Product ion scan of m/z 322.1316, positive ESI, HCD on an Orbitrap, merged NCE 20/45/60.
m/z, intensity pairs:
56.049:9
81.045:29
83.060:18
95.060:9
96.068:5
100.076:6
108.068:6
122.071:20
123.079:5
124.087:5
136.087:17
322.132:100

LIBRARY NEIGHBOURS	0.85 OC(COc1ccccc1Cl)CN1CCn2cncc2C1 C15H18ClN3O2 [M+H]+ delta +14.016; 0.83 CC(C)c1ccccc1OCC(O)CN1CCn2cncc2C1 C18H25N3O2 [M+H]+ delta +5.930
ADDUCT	[M+H]+
CANDIDATE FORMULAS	C16H20ClN3O2 (-0.3 ppm), C11H17F2N5O4 (-1.7 ppm), C9H17ClFN9O (+4.6 ppm); 20 CHNOPSFCl formulas within 5 ppm
FORMULA	C16H20ClN3O2
FRAGMENTS	136.087 C7H10N3+, 122.071 C6H8N3+, 108.068 C6H8N2+, 100.076 C5H10NO+, 95.060 C5H7N2+, 83.060 C4H7N2+, 81.045 C4H5N2+, 56.049 C3H6N+
SMILES	Cc1ccc(Cl)c(OCC(O)CN2CCn3cncc3C2)c1
